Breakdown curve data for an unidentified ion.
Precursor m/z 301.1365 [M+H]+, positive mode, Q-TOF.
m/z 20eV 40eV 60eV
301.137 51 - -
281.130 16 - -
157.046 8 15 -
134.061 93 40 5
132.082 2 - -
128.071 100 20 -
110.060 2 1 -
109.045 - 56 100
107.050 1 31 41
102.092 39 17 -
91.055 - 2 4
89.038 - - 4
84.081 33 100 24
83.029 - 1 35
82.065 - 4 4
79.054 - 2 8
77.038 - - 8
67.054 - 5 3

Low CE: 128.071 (C6H10NO2+) most intense. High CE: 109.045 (C7H6F+) most intense.
{"fragments": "281.130 C14H18FN2O3+; 157.046 C8H7F2O+; 134.061 C8H8NO+; 128.071 C6H10NO2+; 109.045 C7H6F+; 107.050 C7H7O+; 102.092 C5H12NO+; 84.081 C5H10N+", "formula": "C14H18F2N2O3", "smiles": "N1(C(=O)NCc2ccccc2OC(F)F)CCC(O)CC1"}
